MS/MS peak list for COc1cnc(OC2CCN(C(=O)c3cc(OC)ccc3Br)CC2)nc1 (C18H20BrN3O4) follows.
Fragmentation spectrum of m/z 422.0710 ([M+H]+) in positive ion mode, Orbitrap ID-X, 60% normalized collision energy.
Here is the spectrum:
peak;MZ;abundance %
1;78.046;6
2;124.051;15
3;127.050;20
4;163.062;6
5;169.936;4
6;182.955;3
7;202.970;3
8;212.954;100
